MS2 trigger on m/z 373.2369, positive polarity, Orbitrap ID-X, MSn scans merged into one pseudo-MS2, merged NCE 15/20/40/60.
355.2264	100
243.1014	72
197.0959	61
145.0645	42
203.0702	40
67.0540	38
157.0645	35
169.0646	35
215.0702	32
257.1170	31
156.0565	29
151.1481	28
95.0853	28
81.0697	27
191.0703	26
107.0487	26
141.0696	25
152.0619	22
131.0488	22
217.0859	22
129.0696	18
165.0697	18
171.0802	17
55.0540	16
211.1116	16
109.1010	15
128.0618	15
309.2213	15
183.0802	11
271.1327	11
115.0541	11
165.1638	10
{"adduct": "[M+H-H2O]+", "candidate_formulas": "C23H34O5 (-1.1 ppm), C17H35N4O4P (+1.5 ppm), C14H28F2N10O (-3.5 ppm), C16H31F5N4O (-4.1 ppm); 17 CHNOPSFCl formulas within 5 ppm", "formula": "C23H34O5", "fragments": "355.2264 C23H31O3+, 243.1014 C15H15O3+, 197.0959 C14H13O+", "neutral_losses": "H2O (water) to 355.2264", "groups": "carboxylic acid; alcohol; benzene ring", "smiles": "CCCCCC(O)CCC1C(O)CC2Cc3c(cccc3OCC(=O)O)CC21", "name": "Treprostinil"}
